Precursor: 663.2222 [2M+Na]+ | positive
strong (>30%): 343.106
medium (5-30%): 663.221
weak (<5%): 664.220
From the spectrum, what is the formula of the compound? C19H16N2O3
Major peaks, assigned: 343.106 C19H16N2NaO3+
Instrument: Bruker timsTOF Pro 2
Energy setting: 20 eV
CCS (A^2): 251.6
